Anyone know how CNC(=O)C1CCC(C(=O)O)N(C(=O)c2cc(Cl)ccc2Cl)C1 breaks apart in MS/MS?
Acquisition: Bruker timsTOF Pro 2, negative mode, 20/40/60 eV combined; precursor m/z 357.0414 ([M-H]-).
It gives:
[82.065,5] [C5H8N-]  [110.061,4] [C6H8NO-]
[139.087,7] [C7H11N2O-]  [144.961,24] [C6H3Cl2-]
[167.083,4] [C8H11N2O2-]  [179.015,2]
[277.075,22] [C14H14ClN2O2-]  [285.056,32] [C13H15Cl2N2O-]
[313.051,18] [C14H15Cl2N2O2-]  [357.041,100] [C15H15Cl2N2O4-]
Collision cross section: 178.0
